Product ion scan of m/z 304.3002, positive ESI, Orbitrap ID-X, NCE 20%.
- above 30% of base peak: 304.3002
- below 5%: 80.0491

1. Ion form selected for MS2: [M]+
2. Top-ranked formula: C21H38N+
3. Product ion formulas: 80.0491 C5H6N+
4. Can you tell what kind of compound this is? Organoheterocyclic compounds > Pyridines and derivatives > Pyridinium derivatives
5. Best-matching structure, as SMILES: C(CCCCCCCCCCC)CCCC[n+]1ccccc1
6. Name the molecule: Cetylpyridinium
